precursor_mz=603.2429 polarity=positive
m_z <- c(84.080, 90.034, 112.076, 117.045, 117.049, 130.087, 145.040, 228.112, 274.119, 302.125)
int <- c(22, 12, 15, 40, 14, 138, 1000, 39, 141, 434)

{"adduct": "[2M+H]+", "formula": "C14H15N5O3", "fragments": "302.125 C14H16N5O3+; 130.087 C6H12NO2+", "groups": "carboxylic acid; amide; benzene ring; pyrrolidine", "smiles": "CC1(C(=O)O)CCN(C(=O)c2ccc(-n3cnnn3)cc2)C1", "instrument": "Bruker timsTOF Pro 2", "collision_energy": "20/40/60 eV combined", "ccs": "229.1"}
